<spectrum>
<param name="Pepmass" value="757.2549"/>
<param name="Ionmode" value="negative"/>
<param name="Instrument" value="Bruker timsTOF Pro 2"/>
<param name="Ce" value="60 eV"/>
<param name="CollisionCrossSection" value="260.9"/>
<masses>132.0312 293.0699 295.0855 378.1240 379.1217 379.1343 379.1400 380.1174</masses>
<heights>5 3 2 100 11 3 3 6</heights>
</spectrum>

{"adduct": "[2M-H]-", "neutral_mass": "379.1314", "formula": "C16H21N5O4S", "precursor_ion": "C32H41N10O8S2-", "fragments": "378.1240 C16H20N5O4S-", "smiles": "O=C(CN1CCN(S(=O)(=O)c2ccc3[nH]c(=O)[nH]c3c2)CC1)NC1CC1", "name": "N-cyclopropyl-2-{4-[(2-oxo-2,3-dihydro-1H-1,3-benzodiazol-5-yl)sulfonyl]piperazin-1-yl}acetamide"}
